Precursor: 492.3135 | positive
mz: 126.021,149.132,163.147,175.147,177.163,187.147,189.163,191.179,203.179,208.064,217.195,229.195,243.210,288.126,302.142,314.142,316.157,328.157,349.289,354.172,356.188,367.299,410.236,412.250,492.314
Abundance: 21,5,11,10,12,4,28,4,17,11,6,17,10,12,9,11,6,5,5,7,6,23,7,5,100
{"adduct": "[M+H-2H2O]+", "neutral_mass": "527.3281", "formula": "C28H49NO6S", "smiles": "CCC1C(O)C2C3CCC(C(C)CCC(=O)NCCS(=O)(=O)O)C3(C)CCC2C2(C)CCC(O)CC12", "name": "Tauro-Obeticholic acid", "instrument": "Orbitrap ID-X", "collision_energy": "NCE 20"}
